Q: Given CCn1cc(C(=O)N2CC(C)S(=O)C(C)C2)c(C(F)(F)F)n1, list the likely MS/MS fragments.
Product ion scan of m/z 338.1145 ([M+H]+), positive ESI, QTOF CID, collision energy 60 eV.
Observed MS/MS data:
mz: 87.0043 | h: 0.18
mz: 115.9954 | h: 0.05
mz: 143.0059 | h: 0.19
mz: 163.0123 | h: 1.00 | label: C5H2F3N2O+
mz: 191.0432 | h: 0.05 | label: C7H6F3N2O+
CCS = 172.6
